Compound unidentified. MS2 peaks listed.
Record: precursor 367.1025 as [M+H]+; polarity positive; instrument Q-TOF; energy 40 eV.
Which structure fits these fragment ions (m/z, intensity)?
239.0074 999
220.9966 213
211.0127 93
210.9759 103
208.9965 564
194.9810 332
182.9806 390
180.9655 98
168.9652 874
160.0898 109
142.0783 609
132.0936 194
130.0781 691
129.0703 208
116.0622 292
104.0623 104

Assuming [M+H]+, subtracting the adduct gives 367.1025 - 1.0073 = 366.0952 Da for the neutral.
Allowing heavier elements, C17H23BrN2O2 fits at +2.5 ppm (RDBE 7).
Annotated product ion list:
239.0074 C11H12BrO+, loss of C6H12N2O
208.9965 C10H10Br+, loss of C7H14N2O2
194.9810 C9H8Br+, loss of C8H16N2O2
182.9806 C8H8Br+, loss of C9H16N2O2
168.9652 C7H6Br+, loss of C10H18N2O2
142.0783 C11H10+, loss of C6H14BrN2O2
130.0781 C10H10+, loss of C7H14BrN2O2
For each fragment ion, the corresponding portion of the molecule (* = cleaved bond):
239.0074 *C1(c2cccc(Br)c2)CCOCC1
The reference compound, NCC1CCN(C(=O)C2(c3cccc(Br)c3)CCOCC2)C1, has the formula C17H23BrN2O2.
